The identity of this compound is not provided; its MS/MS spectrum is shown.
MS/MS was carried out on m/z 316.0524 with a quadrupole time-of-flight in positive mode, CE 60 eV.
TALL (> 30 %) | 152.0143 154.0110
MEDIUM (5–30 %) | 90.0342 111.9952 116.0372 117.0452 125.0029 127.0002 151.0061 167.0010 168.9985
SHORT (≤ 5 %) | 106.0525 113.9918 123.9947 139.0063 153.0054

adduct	[M+H]+
neutral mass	315.0444
precursor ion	C12H15ClN3O3S+
fragments	151.0061 C7H4ClN2+, 117.0452 C7H5N2+, 116.0372 C7H4N2+
formula	C12H14ClN3O3S
rdbe	7
groups	alcohol, sulfonamide, pyridine, aryl chloride
name	5-chloro-N-[(1r,3s)-3-hydroxy-3-methylcyclobutyl]-1H-pyrrolo[2,3-b]pyridine-3-sulfonamide
smiles	CC1(O)CC(NS(=O)(=O)c2c[nH]c3ncc(Cl)cc23)C1
